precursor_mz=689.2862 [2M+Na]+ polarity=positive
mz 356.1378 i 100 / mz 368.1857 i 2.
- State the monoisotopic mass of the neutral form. 333.1477
- Identify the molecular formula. C20H19N3O2
- Determine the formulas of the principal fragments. 356.1378 C20H19N3NaO2+
- Degrees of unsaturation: 13
- Which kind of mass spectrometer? Bruker timsTOF Pro 2
- Collision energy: 40 eV
- Collision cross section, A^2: 267.3
